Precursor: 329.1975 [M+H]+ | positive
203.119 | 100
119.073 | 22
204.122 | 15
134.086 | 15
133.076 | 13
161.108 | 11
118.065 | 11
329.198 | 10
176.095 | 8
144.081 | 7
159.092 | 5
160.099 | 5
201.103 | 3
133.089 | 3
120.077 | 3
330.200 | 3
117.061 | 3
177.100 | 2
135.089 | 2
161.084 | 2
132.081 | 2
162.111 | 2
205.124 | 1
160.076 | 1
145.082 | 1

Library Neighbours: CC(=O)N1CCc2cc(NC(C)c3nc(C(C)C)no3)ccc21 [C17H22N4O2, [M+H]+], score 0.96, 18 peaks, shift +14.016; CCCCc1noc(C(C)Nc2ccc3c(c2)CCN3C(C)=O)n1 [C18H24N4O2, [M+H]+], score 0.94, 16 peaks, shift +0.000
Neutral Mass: 328.1899
Candidate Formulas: C18H24N4O2 (+0.9 ppm), C13H30FN2O4P (-7.6 ppm), C18H29FO2S (+9.1 ppm); 30 CHNOPSFCl formulas within 10 ppm
Formula: C18H24N4O2
Groups: amide; aniline nitrogen; benzene ring
Smiles: CC(=O)N1CCc2cc(NC(C)c3nc(C(C)(C)C)no3)ccc21
Instrument: Bruker timsTOF Pro 2
Collision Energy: stepped 20/40/60 eV
Ccs: 192.1
